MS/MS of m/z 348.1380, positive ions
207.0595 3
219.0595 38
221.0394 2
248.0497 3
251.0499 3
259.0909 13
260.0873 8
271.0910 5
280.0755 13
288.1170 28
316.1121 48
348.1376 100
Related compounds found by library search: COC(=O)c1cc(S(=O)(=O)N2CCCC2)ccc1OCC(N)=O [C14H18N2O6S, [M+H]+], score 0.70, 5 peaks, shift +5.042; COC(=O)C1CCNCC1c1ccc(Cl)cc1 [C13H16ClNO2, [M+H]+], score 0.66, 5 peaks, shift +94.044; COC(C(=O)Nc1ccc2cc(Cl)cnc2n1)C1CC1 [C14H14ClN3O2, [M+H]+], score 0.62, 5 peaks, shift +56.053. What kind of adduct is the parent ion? [M+H]+. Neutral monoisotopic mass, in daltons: 347.1304. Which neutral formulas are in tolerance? C17H21N3O3S (+1.0 ppm), C10H27ClN5O2PS (-1.3 ppm), C10H22FN3O9 (-9.5 ppm); 70 CHNOPSFCl formulas within 10 ppm. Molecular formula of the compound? C17H21N3O3S. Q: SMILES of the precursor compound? COCc1nc(OC)c2c(C)c(C(=O)N3CCC34CCC4)sc2n1. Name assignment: 1-[4-methoxy-2-(methoxymethyl)-5-methylthieno[2,3-d]pyrimidine-6-carbonyl]-1-azaspiro[3.3]heptane. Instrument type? Bruker timsTOF Pro 2. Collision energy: 20 eV. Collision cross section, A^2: 186.7.
